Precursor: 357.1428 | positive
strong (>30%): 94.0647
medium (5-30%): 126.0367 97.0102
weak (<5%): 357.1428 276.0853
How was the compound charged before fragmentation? [M+H]+. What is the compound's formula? C20H21FN2OS. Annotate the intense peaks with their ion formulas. 126.0367 C6H8NS+, 97.0102 C5H5S+, 94.0647 C6H8N+. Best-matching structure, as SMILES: Cn1cccc1CN(Cc1cccs1)C(=O)CCc1ccccc1F. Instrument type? Orbitrap ID-X. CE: 15% (normalized).
